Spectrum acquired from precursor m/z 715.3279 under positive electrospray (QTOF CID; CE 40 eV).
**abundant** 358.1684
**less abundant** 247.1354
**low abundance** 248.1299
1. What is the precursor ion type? [2M+H]+
2. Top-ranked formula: C18H20FN5O2
3. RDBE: 11
4. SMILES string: O=C1CCC(C(=O)N2CCN(c3cc(-c4ccccc4F)n[nH]3)CC2)N1
